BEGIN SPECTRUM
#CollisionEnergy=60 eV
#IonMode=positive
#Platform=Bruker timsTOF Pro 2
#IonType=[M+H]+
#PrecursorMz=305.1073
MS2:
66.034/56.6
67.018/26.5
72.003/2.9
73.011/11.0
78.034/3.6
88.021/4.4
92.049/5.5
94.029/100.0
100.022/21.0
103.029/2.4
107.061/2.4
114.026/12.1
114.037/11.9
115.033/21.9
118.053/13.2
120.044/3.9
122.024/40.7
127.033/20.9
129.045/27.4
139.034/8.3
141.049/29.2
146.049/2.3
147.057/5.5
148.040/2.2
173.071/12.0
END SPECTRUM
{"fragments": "141.049 C6H9N2S+; 129.045 C8H5N2+; 122.024 C6H4NO2+; 115.033 C4H7N2S+; 100.022 C4H6NS+; 94.029 C5H4NO+; 67.018 C4H3O+; 66.034 C4H4N+", "formula": "C14H16N4O2S", "groups": "amide, pyridine, piperazine, thiazole", "smiles": "Cc1csc(N2CCN(C(=O)c3cc[nH]c(=O)c3)CC2)n1", "name": "4-[4-(4-methyl-1,3-thiazol-2-yl)piperazine-1-carbonyl]-1,2-dihydropyridin-2-one"}
